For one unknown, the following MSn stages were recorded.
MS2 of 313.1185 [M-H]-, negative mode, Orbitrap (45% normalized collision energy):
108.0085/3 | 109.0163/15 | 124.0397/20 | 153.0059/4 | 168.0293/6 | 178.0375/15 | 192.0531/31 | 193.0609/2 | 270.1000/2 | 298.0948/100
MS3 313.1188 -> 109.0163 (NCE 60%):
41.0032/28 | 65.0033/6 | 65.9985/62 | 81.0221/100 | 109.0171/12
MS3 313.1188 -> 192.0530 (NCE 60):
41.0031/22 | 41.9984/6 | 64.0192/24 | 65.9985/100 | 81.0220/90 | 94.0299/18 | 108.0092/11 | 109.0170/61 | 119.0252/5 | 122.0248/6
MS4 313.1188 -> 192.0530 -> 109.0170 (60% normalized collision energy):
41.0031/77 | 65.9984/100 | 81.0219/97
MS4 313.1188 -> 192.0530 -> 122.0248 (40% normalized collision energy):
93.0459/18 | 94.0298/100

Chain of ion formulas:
C17H17N2O4- -(C12H14NO2)-> C5H3NO2-
C17H17N2O4- -(C8H9O)-> C9H8N2O3- -(C4H5NO)-> C5H3NO2-
C17H17N2O4- -(C8H9O)-> C9H8N2O3- -(C3H4NO)-> C6H4NO2-
Question: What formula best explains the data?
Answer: C17H18N2O4
Question: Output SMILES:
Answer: COc1c[nH]c(C(=O)N2CCOC(c3ccccc3)C2)cc1=O
